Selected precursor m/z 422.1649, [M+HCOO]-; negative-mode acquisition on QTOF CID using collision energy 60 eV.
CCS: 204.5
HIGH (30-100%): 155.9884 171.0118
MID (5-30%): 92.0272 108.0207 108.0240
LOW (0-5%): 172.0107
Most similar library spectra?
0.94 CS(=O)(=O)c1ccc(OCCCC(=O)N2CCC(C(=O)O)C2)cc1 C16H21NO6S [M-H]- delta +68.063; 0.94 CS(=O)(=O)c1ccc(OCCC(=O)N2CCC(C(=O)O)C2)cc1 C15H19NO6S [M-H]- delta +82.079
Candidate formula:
C20H27NO4S
Q: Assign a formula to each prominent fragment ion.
171.0118 C7H7O3S-; 155.9884 C6H4O3S-; 92.0272 C6H4O-
RDBE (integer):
8
Proposed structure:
CC(Oc1ccc(S(C)(=O)=O)cc1)C(=O)NC12CC3CC(CC(C3)C1)C2
